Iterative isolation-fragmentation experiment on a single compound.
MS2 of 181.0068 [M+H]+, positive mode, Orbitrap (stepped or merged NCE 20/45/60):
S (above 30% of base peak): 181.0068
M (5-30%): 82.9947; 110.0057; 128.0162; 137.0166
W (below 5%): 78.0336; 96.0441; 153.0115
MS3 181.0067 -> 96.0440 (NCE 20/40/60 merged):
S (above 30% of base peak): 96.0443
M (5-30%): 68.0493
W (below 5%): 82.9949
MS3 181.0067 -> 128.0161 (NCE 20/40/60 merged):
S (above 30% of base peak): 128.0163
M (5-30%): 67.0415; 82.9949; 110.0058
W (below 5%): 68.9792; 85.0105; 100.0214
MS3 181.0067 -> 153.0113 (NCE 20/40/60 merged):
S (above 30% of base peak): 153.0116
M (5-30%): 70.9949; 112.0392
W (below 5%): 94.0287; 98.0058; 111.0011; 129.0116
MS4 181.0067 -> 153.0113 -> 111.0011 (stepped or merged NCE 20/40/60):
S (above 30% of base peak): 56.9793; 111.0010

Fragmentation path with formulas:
C7H5N2O2S+ -(CO)-> C6H5N2OS+ -(C2H2O)-> C4H3N2S+
formula	C7H4N2O2S
smiles	O=C(O)c1ccnc2ncsc12
